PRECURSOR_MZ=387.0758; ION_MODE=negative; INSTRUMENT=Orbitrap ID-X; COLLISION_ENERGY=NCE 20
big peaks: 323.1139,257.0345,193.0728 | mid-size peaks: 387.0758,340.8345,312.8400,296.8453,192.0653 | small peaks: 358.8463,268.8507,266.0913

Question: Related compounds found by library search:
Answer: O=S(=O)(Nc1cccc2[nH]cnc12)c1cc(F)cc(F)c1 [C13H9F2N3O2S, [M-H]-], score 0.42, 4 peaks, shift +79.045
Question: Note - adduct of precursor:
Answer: [M-H]-
Question: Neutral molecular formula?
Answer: C17H16N4O5S
Question: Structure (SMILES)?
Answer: Cn1c(=O)c2c(nc(S(C)(=O)=O)n2C)n(CC#Cc2cccc(O)c2)c1=O
